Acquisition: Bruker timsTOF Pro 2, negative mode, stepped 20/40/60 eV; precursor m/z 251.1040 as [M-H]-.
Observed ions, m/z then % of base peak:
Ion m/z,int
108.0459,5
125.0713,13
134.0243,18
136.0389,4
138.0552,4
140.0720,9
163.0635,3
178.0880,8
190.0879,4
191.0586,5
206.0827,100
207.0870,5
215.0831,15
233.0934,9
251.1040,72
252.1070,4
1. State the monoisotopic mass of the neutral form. 252.1110
2. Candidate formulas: C12H22ClFS (-0.8 ppm), C12H16N2O4 (+1.1 ppm), C15H15F3 (-5.2 ppm); 15 CHNOPSFCl formulas within 10 ppm
3. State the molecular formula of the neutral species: C12H16N2O4
4. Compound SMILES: Cc1occc1C(=O)N1CCCC(O)(C(N)=O)C1
5. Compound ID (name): 3-hydroxy-1-(2-methylfuran-3-carbonyl)piperidine-3-carboxamide
